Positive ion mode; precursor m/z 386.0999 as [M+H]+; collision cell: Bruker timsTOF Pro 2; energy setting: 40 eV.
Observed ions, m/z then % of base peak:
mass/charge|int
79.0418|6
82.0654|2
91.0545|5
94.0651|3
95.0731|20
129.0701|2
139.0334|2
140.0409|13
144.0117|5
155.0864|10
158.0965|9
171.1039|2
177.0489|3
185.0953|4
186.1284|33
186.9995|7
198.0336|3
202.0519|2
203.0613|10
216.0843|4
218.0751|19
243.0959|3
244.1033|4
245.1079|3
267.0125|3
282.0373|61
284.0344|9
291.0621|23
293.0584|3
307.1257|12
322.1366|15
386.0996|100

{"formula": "C19H19N3O2S2", "rdbe": "12", "smiles": "n1cccc(S(=O)(=O)N(C)c2nc3c(s2)CC(c2ccccc2)CC3)c1", "name": "N-methyl-N-(6-phenyl-4,5,6,7-tetrahydro-1,3-benzothiazol-2-yl)pyridine-3-sulfonamide"}
